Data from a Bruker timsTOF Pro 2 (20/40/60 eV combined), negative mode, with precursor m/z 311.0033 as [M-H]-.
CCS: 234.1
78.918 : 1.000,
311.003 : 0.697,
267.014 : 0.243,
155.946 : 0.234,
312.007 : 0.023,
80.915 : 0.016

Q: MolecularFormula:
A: C12H13BrN2O3
Q: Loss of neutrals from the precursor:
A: CO2 (carbon dioxide) to 267.014
Q: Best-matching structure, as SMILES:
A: CC1(C(=O)O)CCN(C(=O)c2ccncc2Br)C1
